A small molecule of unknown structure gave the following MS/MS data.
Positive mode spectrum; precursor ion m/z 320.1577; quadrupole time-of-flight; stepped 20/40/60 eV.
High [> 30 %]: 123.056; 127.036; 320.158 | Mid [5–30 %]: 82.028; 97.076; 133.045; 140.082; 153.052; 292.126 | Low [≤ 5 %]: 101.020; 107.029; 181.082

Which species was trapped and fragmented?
[M+H]+
Predicted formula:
C17H19F2N3O
What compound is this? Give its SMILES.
Cc1nn(C)cc1C(=O)NCC1(c2c(F)cccc2F)CCC1
